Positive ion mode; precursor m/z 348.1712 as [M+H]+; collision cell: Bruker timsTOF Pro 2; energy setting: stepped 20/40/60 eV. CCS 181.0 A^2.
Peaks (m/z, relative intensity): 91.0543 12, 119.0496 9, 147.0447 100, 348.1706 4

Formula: C21H21N3O2
Smiles: N#Cc1ccccc1N1CCCN(C(=O)c2ccc3c(c2)CCO3)CC1
